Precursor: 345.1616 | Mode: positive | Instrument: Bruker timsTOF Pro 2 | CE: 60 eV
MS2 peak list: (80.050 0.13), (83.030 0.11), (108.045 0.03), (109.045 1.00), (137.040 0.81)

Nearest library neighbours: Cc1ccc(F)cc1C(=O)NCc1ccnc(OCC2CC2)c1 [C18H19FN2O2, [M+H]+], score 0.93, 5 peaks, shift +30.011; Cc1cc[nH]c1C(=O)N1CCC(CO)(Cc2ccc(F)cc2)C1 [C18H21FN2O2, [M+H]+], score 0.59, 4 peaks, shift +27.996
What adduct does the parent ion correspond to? [M+H]+
Possible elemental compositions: C19H21FN2O3 (+2.0 ppm), C11H20N8O5 (-3.9 ppm), C12H18F2N8O2 (+6.5 ppm), C15H27ClF2O4 (-6.6 ppm), C16H25FN2O3S (-7.8 ppm); 64 CHNOPSFCl formulas within 10 ppm
So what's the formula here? C19H21FN2O3
What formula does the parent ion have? C19H22FN2O3+
Assigned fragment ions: 137.040 C8H6FO+; 109.045 C7H6F+; 108.045 C6H6NO+
Predicted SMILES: Cc1ccc(C(=O)NCc2ccnc(OC3CCOCC3)c2)cc1F
What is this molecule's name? 3-fluoro-4-methyl-N-{[2-(oxan-4-yloxy)pyridin-4-yl]methyl}benzamide
